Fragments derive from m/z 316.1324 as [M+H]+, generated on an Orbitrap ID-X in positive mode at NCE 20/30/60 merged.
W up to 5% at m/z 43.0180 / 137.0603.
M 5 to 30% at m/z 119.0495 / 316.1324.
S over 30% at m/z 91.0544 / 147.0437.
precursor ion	C21H18NO2+
fragments	119.0495 C8H7O+; 91.0544 C7H7+
formula	C21H17NO2
smiles	CC(=O)c1ccc(C(=O)Nc2ccccc2-c2ccccc2)cc1
